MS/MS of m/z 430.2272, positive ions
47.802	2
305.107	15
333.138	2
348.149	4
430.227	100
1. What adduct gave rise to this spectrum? [M+H]+
2. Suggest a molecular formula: C22H31N5O2S
3. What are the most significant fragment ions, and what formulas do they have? 348.149 C16H22N5O2S+
4. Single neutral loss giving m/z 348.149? C6H10
5. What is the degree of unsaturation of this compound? 10
6. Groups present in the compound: sulfone, tertiary amine, benzene ring, piperazine, pyrimidine
7. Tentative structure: Cc1ccc(S(=O)(=O)c2cnc(N3CCN(C4CCCCC4)CC3)nc2N)cc1C
8. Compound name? 2-(4-CYCLOHEXYLPIPERAZIN-1-YL)-5-(3,4-DIMETHYLBENZENESULFONYL)PYRIMIDIN-4-AMINE
9. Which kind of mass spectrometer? Orbitrap ID-X
10. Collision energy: NCE 20
